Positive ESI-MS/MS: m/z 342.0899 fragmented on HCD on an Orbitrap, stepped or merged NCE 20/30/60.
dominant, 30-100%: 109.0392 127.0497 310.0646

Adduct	[M+H]+
Formula	C17H15N3O3S
Smiles	n1c(C(=O)Nc2cc(-c3ccccc3)sc2C(=O)OC)ccn1C
